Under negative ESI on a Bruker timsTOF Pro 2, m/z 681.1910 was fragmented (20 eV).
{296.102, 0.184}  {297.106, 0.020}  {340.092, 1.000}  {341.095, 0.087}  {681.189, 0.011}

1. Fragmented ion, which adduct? [2M-H]-
2. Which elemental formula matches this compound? C15H14F3N3O3
3. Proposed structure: CC(C(=O)Nc1cccc(CC(=O)O)c1)n1ccc(C(F)(F)F)n1
